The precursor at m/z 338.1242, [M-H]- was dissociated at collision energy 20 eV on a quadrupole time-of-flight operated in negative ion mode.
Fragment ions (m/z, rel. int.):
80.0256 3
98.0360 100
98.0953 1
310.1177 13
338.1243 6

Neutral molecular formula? C15H16F3N5O. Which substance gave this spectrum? 2-(1H-1,2,3,4-tetrazol-1-yl)-N-{2-[2-(trifluoromethyl)phenyl]cyclopentyl}acetamide. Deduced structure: c1cccc(C(F)(F)F)c1C1CCCC1NC(=O)Cn1cnnn1.
